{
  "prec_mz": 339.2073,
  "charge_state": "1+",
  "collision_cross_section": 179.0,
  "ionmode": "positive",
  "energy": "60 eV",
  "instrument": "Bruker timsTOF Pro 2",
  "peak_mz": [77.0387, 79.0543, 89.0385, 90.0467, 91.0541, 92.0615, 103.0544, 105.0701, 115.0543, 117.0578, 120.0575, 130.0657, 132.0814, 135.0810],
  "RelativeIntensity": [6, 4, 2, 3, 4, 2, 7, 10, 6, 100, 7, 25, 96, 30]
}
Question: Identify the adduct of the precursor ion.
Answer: [M+H]+
Question: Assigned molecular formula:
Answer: C21H26N2O2
Question: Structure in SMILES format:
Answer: CCN(C(=O)Cc1ccc(C)c(OC)c1)C1CCCc2cccnc21
